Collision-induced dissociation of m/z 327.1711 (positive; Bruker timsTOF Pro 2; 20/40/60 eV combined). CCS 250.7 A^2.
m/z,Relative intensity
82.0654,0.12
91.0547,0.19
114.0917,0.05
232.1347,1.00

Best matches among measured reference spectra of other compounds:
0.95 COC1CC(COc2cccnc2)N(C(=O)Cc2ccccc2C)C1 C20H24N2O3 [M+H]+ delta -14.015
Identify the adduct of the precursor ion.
[M+H]+
Exact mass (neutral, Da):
326.1630
State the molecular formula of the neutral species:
C19H22N2O3
From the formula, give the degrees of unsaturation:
10
What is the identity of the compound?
1-[(2S,4R)-4-methoxy-2-[(pyridin-3-yloxy)methyl]pyrrolidin-1-yl]-2-phenylethan-1-one
Candidate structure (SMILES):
COC1CC(COc2cccnc2)N(C(=O)Cc2ccccc2)C1
